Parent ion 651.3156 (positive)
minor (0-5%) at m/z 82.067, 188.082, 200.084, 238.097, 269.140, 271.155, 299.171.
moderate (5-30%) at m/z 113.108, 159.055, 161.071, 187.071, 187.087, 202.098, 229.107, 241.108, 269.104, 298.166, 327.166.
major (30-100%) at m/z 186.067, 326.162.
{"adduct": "[2M+H]+", "formula": "C17H19N5O2", "fragments": "326.162 C17H20N5O2+; 298.166 C16H20N5O+; 186.067 C10H8N3O+", "rdbe": "11", "name": "1-cyclopropyl-4-[5-methyl-2-(4H-1,2,4-triazol-4-yl)benzoyl]piperazin-2-one", "smiles": "n1cn(-c2ccc(C)cc2C(=O)N2CCN(C3CC3)C(=O)C2)cn1", "instrument": "Bruker timsTOF Pro 2", "collision_energy": "60 eV", "ccs": "247.1"}
